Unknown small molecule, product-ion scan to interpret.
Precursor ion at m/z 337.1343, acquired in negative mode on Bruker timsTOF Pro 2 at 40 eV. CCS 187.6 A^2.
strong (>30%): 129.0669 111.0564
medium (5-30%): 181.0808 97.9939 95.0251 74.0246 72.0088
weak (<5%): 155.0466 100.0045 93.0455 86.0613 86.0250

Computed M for [M-H]-: 337.1343 + 1.0073 = 338.1416
10 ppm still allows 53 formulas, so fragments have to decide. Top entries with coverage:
C15H22N4O3S +0.9 ppm, 100%
C10H17F3N8O2 -3.2 ppm, 100%
C12H20F2N4O5 +4.1 ppm, 100%
C17H23ClN2O3 +5.5 ppm, 100%
C16H23N2O4P +6.0 ppm, 100%
Equal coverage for C15H22N4O3S and C10H17F3N8O2 in the MS/MS; the formula we report is C15H22N4O3S (+0.9 ppm, RDBE 7).
Main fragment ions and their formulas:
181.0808 C9H13N2S-, loss of C6H8N2O3
129.0669 C5H9N2O2-, loss of C10H12N2OS
111.0564 C5H7N2O-, loss of C10H14N2O2S
74.0246 C2H4NO2-, loss of C13H17N3OS
72.0088 C2H2NO2-, loss of C13H19N3OS
Fragment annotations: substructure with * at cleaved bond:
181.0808 *Nc1ncc(C2CCCCC2)s1
129.0669 *N1CCOC(C(N)=O)C1
74.0246 *OC(*)C(N)=O
72.0088 *OC(*)C(N)=O
What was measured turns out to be NC(=O)C1CN(C(=O)Nc2ncc(C3CCCCC3)s2)CCO1, i.e. C15H22N4O3S.
